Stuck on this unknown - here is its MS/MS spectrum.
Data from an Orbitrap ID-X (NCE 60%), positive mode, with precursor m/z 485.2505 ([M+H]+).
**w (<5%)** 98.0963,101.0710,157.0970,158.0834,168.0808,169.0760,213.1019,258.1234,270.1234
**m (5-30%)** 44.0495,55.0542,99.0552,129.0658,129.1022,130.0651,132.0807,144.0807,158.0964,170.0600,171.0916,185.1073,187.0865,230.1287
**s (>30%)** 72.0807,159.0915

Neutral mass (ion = [M+H]+): 485.2505 - 1.0073 = 484.2432 Da.
We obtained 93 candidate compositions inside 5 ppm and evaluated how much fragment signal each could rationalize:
C22H34F2N6O2S 0.0 ppm, 100%
C24H32N6O5 -0.4 ppm, 99%
C23H38FN4O2PS -1.0 ppm, 99%
C19H33ClN10O3 +1.4 ppm, 98%
C18H33N10O4P +1.7 ppm, 99%
Result: C24H32N6O5 (-0.4 ppm, RDBE 12). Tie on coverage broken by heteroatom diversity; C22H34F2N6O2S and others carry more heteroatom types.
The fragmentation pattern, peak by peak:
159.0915 C10H11N2+, loss of C14H22N4O5; tryptophan immonium
132.0807 C9H10N+, loss of C15H23N5O5
130.0651 C9H8N+, loss of C15H25N5O5; indolylmethyl (quinolinium)
72.0807 C4H10N+, loss of C20H23N5O5; valine immonium
The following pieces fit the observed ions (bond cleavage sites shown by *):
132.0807 *Cc1c[nH]c2ccccc12
130.0651 *Cc1c[nH]c2ccccc12
Hit: Segetalin b, C24H32N6O5, CC1NC(=O)C(Cc2c[nH]c3ccccc23)NC(=O)C(C)NC(=O)C(C(C)C)NC(=O)CNC1=O
State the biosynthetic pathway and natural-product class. Amino acids and Peptides > Oligopeptides
